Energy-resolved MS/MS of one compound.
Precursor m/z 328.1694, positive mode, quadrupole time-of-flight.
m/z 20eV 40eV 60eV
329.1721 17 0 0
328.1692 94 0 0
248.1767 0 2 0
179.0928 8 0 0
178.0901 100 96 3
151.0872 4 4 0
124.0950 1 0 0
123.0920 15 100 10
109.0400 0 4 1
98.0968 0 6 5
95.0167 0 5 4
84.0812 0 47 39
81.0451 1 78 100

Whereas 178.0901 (C7H16NO2S+) is the most intense fragment under gentle conditions, 81.0451 (C4H5N2+) prevails under harsh ones.
Adduct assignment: [M+H]+. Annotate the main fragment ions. 178.0901 C7H16NO2S+, 123.0920 C7H11N2+, 84.0812 C5H10N+, 81.0451 C4H5N2+. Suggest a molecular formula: C15H25N3O3S. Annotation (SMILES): CC(C)n1ccc(CC(=O)N2CCCCC2CS(C)(=O)=O)n1.
